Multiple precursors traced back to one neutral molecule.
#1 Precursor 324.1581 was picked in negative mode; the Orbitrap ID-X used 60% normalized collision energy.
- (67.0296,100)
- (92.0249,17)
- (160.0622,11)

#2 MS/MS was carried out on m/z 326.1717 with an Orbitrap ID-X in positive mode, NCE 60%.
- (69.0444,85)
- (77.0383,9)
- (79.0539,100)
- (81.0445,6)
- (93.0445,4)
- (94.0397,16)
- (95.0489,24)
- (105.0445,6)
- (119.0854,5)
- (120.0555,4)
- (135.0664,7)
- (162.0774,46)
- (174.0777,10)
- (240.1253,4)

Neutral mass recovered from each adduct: 325.1654 from 324.1581 as [M-H]-, 325.1644 from 326.1717 as [M+H]+.
{"formula": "C16H19N7O", "fragments": "from the [M-H]- precursor, 160.0622 C7H6N5-, 92.0249 C4H2N3-, 67.0296 C3H3N2-", "smiles": "OC1CC(Cn2cccn2)CC1Nc1nccc(-n2ccnc2)n1"}
